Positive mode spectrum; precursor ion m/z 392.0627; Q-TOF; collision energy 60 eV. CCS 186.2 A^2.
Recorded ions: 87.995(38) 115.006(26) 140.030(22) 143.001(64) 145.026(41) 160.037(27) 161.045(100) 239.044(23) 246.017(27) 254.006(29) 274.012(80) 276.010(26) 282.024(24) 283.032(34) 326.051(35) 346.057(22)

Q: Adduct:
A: [M+H]+
Q: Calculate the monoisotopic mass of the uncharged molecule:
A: 391.0547
Q: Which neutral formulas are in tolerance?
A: C15H13ClF3N3O4 (+1.9 ppm), C12H13ClF2N7O2P (+7.5 ppm), C18H10ClN7O2 (-7.7 ppm); 190 CHNOPSFCl formulas within 10 ppm
Q: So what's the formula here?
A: C15H13ClF3N3O4
Q: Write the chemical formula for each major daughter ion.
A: 346.057 C14H12ClF3N3O2+; 282.024 C12H7ClF2N3O+; 145.026 C7H4F3+; 143.001 C5H4ClN2O+
Q: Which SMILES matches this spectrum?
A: n1cc(NCC(C)(O)C(=O)O)c(Cl)c(=O)n1-c1cccc(C(F)(F)F)c1
